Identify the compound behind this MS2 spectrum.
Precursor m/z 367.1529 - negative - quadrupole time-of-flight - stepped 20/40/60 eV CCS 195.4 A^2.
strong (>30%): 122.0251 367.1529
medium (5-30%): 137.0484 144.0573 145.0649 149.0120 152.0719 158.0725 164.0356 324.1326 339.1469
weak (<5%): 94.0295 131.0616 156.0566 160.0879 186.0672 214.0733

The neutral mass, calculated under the [M-H]- assumption, is 367.1529 + 1.0073 = 368.1602 Da.
10 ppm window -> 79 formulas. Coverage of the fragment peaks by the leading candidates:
C18H20N6O3 +1.3 ppm, 100%
C15H21FN6O4 -1.8 ppm, 100%
C16H25N4O4P -3.2 ppm, 100%
Tied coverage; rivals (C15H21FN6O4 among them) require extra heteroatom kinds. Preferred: C18H20N6O3, +1.3 ppm, RDBE 12.
With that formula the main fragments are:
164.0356 C8H6NO3-, loss of C10H13N5
152.0719 C8H10NO2-, loss of C10H9N5O
144.0573 C8H6N3-, loss of C10H13N3O3
Proposed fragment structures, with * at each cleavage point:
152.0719 *Nc1cc(OC)ccc1OC
Solution: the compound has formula C18H20N6O3 and SMILES COc1ccc(OC)c(NC(=O)CNc2cccc(-n3nnnc3C)c2)c1.
Other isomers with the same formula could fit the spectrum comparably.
